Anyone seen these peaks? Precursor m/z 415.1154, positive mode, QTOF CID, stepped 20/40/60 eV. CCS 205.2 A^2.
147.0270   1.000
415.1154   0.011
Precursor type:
[M+H]+
State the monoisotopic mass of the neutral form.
414.1072
Possible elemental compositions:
C19H22ClF2N2O2P (+1.4 ppm), C21H22N2O3S2 (+2.3 ppm), C20H19ClF4N2O (-9.9 ppm); 235 CHNOPSFCl formulas within 10 ppm
What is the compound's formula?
C21H22N2O3S2
State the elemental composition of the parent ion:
C21H23N2O3S2+
Notes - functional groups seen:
amide, sulfone, tertiary amine, benzene ring, piperazine, thiophene
Which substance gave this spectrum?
1-[(1-benzothiophen-3-yl)methyl]-4-(3-methanesulfonylbenzoyl)piperazine
Proposed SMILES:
CS(=O)(=O)c1cccc(C(=O)N2CCN(Cc3csc4ccccc34)CC2)c1
